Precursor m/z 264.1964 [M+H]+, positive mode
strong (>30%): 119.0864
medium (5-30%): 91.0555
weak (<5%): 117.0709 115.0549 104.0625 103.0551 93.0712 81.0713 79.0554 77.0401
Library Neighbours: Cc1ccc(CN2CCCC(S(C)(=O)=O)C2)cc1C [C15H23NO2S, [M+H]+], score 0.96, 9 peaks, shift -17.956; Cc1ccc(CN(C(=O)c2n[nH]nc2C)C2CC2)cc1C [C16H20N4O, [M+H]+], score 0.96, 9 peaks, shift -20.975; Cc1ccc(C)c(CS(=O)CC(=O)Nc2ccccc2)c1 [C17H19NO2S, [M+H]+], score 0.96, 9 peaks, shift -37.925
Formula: C16H25NO2
Name: 2-(4-{[(2,6-dimethylphenyl)methyl]amino}oxan-4-yl)ethan-1-ol
Smiles: c1cc(C)c(CNC2(CCO)CCOCC2)c(C)c1
Instrument: Bruker timsTOF Pro 2
Collision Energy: 40 eV
Ccs: 161.5
